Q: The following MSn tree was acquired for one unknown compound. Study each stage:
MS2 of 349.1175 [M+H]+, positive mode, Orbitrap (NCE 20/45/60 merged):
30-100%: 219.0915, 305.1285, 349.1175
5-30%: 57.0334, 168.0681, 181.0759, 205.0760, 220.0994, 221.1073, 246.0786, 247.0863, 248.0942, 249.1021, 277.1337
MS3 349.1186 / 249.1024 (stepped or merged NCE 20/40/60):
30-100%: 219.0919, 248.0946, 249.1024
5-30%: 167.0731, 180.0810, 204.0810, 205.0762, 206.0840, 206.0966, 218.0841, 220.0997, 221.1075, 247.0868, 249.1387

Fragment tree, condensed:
C20H17N2O4+, minus C4H4O3 gives C16H13N2O+
What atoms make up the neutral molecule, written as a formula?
C20H16N2O4
Natural-product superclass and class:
Alkaloids / Tryptophan alkaloids / Pyrroloquinoline alkaloids
SMILES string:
CCC1(O)C(=O)OCc2c1cc1n(c2=O)Cc2cc3ccccc3nc2-1
Record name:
camptothecin
Anyone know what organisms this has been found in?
Camptotheca acuminata, Nothapodytes nimmoniana and others
